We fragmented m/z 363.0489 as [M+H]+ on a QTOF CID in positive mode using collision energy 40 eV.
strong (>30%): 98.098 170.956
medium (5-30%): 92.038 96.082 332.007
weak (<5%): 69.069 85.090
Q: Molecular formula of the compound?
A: C12H19BrN4O2S
Q: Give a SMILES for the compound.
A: C1(CNC)CCN(S(=O)(=O)c2cc(Br)cnc2N)CC1
